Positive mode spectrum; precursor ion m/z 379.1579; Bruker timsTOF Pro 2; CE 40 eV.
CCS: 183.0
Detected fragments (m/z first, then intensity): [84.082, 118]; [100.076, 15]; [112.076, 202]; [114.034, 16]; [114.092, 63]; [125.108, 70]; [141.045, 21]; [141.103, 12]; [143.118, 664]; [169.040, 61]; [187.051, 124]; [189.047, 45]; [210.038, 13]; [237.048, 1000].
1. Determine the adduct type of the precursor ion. [M+H]+
2. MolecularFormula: C18H20F2N4O3
3. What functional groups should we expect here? amide, benzene ring, piperidine, pyrazole
4. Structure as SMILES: CNC(=O)C1CCCN(C(=O)c2c[nH]nc2-c2cccc(OC(F)F)c2)C1
5. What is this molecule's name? 1-{3-[3-(difluoromethoxy)phenyl]-1H-pyrazole-4-carbonyl}-N-methylpiperidine-3-carboxamide
